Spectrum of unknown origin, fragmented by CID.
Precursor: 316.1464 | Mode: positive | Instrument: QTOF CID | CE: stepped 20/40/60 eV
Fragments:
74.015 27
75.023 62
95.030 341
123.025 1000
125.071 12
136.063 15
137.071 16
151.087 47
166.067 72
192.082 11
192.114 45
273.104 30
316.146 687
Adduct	[M+H]+
Formula	C17H18FN3O2
Smiles	COc1ccc(N2CCN(C(=O)c3ccccc3F)CC2)nc1
